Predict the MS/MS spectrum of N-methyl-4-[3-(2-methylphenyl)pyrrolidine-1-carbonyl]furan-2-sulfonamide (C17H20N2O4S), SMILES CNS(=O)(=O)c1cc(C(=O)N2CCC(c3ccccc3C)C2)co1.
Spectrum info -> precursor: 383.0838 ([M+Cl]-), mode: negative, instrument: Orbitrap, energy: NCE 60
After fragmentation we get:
(136.0402, 670);(95.0615, 653);(61.9878, 999)
